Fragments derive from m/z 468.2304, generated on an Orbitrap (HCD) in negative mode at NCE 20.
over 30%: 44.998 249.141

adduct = [M+HCOO]-
formula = C25H30FN3O2
smiles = Cc1ccc(CNC(=O)C2CCN(C(=O)NC3CC(c4ccccc4)C3)CC2)cc1F
